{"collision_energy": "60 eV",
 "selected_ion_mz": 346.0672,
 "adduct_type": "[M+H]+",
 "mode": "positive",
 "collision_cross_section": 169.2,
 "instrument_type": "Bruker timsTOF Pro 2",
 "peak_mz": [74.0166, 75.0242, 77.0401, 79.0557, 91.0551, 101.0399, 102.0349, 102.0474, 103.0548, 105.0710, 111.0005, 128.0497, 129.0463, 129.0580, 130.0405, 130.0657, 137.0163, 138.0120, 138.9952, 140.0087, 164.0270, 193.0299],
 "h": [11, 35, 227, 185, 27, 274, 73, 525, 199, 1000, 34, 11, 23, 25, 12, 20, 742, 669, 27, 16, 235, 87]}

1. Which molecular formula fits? C18H16ClNO2S
2. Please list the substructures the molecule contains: benzene ring; aryl chloride
3. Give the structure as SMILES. Cc1cccc(CS(=O)Cc2coc(-c3ccccc3Cl)n2)c1
